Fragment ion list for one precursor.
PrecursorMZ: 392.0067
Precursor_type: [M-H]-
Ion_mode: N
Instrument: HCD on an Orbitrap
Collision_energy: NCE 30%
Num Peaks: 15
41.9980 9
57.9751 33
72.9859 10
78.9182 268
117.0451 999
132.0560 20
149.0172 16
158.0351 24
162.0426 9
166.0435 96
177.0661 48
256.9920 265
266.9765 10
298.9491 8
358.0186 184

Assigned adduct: [M-H]-. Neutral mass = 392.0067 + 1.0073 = 393.0140 Da.
Elemental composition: C16H16BrN3O2S, -1.7 ppm, RDBE 10.
The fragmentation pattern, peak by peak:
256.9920 C9H10BrN2O2-, loss of C7H5NS
177.0661 C9H9N2O2-, loss of C7H6BrNS
166.0435 C7H8N3S-, loss of C9H7BrO2
78.9182 Br-, loss of C16H15N3O2S; bromide
57.9751 CNS-, loss of C15H15BrN2O2
Which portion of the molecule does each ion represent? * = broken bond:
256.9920 *NNC(=O)Cc1ccc(OC)c(Br)c1
177.0661 *NNC(=O)Cc1ccc(OC)c(*)c1
166.0435 *NNC(=S)Nc1ccccc1
Conclusion: 1-[[2-(3-bromo-4-methoxyphenyl)acetyl]amino]-3-phenylthiourea, C16H16BrN3O2S, C(=S)(NNC(=O)Cc1ccc(OC)c(Br)c1)Nc1ccccc1.
